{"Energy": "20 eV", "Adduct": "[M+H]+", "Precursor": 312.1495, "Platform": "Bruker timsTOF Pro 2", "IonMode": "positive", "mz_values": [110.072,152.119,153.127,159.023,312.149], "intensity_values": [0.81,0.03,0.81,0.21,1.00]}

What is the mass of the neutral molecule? 311.1416
From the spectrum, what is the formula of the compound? C13H21N5O2S
Functional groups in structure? aniline nitrogen, sulfonamide, pyrazole
SMILES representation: n1cc(S(=O)(=O)Nc2n[nH]c(C)c2CC(C)C)cn1CC
Structure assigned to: 1-ethyl-N-[5-methyl-4-(2-methylpropyl)-1H-pyrazol-3-yl]-1H-pyrazole-4-sulfonamide
